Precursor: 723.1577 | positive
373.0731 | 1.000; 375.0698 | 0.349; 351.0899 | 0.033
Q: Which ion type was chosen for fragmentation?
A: [2M+Na]+
Q: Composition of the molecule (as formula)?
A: C17H16ClFN2O3
Q: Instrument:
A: Bruker timsTOF Pro 2
Q: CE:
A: 20 eV
Q: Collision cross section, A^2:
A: 252.1
